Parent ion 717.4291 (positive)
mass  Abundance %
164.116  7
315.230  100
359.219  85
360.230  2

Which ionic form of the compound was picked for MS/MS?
[2M+H]+
Elemental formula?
C18H26N6O2
Q: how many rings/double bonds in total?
9
Assigned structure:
CCn1cnnc1C1CCCN(c2cc(C(C)(C)C)nc(C(=O)O)n2)C1
Instrument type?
Bruker timsTOF Pro 2
Which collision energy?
20/40/60 eV combined
Collision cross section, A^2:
266.5
